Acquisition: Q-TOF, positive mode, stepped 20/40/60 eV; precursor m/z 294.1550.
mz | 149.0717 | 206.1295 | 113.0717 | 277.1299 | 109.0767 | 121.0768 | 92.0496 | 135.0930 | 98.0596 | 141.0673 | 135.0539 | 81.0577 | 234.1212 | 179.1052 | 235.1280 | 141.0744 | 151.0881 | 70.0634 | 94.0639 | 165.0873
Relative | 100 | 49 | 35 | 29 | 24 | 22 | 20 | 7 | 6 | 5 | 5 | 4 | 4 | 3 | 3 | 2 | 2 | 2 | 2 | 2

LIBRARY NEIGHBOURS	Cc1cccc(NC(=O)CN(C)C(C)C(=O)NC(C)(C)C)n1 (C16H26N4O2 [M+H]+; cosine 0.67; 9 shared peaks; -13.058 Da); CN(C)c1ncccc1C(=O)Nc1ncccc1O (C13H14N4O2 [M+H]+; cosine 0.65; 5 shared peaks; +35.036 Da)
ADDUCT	[M+H]+
NEUTRAL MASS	293.1488
FORMULA	C13H19N5O3
FRAGMENTS	277.1299 C13H17N4O3+, 206.1295 C11H16N3O+, 149.0717 C8H9N2O+, 113.0717 C5H9N2O+, 109.0767 C6H9N2+
RDBE	7
SMILES	Cc1cccc(NC(=O)CN(C)C(C)C(=O)NC(N)=O)n1
